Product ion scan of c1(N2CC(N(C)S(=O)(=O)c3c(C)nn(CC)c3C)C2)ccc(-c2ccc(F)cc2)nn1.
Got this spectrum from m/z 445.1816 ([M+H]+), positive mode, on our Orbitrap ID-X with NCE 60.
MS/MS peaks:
strong (>30%): 214.0775 [C12H9FN3+] 202.0774 [C11H9FN3+]
medium (5-30%): 228.0932 [C13H11FN3+] 187.0535 [C7H11N2O2S+] 173.0509 [C10H6FN2+] 137.1072 133.0446 109.0759 [C6H9N2+] 70.0649 [C4H8N+] 57.0572 [C3H7N+]
weak (<5%): 175.0666 [C10H8FN2+] 42.0338 [C2H4N+]
